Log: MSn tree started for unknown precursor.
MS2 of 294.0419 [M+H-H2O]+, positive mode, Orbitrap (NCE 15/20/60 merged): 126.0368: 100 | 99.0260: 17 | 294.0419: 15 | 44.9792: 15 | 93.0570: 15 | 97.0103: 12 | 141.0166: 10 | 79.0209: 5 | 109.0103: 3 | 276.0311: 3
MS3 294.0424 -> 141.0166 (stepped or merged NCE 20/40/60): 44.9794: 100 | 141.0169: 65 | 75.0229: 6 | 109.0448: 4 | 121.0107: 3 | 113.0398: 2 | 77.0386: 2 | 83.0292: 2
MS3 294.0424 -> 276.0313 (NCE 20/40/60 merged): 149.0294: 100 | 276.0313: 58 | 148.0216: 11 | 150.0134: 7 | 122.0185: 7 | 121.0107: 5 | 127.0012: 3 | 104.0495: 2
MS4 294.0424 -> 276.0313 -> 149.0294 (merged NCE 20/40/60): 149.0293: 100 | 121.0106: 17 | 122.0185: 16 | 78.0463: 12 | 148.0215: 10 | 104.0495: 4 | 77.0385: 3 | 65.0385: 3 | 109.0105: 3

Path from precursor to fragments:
C14H13FNOS2+ -(C7H7NOS)-> C7H6FS+
C14H13FNOS2+ -(H2O)-> C14H11FNS2+ -(C6H4FS)-> C8H7NS+
formula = C14H14FNO2S2
smiles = O=C(CSc1ccc(F)cc1)NCC(O)c1ccsc1
